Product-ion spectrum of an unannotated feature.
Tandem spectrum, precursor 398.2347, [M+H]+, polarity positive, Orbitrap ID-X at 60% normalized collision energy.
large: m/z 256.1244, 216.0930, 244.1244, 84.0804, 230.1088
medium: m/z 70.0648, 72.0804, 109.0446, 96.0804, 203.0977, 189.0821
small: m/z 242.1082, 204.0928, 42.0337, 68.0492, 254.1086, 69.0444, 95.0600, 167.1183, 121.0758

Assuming [M+H]+, subtracting the adduct gives 398.2347 - 1.0073 = 397.2274 Da for the neutral.
5 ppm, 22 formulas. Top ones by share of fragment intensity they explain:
C22H28FN5O -0.9 ppm, 100%
C16H36ClN5O2S -1.0 ppm, 96%
C25H27N5 +2.0 ppm, 94%
C13H31N7O7 -2.7 ppm, 92%
C17H31N7O2S +3.6 ppm, 82%
m/z 109.0446 is explained by C22H28FN5O as C7H6F+; no subformula of C16H36ClN5O2S matches it.
Given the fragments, C22H28FN5O is the most plausible formula (-0.9 ppm; RDBE 11).
Main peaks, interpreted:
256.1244 C15H15FN3+, loss of C7H14N2O
244.1244 C14H15FN3+, loss of C8H14N2O
230.1088 C13H13FN3+, loss of C9H16N2O
216.0930 C12H11FN3+, loss of C10H18N2O
84.0804 C5H10N+, loss of C17H19FN4O
All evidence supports C22H28FN5O with the connectivity O=C(CN1CCCN(c2ccnc(Cc3ccc(F)cc3)n2)CC1)N1CCCC1.
